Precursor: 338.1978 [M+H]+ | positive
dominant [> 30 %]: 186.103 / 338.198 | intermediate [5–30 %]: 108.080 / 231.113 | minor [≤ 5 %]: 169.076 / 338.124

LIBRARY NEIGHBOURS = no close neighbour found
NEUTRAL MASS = 337.1903
CANDIDATE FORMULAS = C19H23N5O (+0.8 ppm), C19H31NS2 (+2.2 ppm), C18H27NO5 (+4.7 ppm); 12 CHNOPSFCl formulas within 5 ppm
FORMULA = C19H23N5O
SMILES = c1(C(C)(C)C)ccc(OCC2CCN(c3cccnc3C#N)C2)nn1
INSTRUMENT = Orbitrap ID-X
COLLISION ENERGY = NCE 20%
